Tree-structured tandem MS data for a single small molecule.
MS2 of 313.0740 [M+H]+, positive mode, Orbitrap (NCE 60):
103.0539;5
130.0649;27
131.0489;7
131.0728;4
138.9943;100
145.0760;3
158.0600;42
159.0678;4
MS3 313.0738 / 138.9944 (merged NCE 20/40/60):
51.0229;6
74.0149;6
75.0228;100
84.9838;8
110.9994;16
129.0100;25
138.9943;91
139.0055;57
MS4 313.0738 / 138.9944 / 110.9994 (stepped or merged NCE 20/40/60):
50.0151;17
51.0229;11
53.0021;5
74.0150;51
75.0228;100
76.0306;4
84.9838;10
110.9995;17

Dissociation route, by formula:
C17H14ClN2O2+, minus C10H10N2O gives C7H4ClO+, minus CO gives C6H4Cl+
{"formula": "C17H13ClN2O2", "smiles": "c1cccc(C(=O)NCc2ccc(-c3ccco3)nc2)c1Cl"}
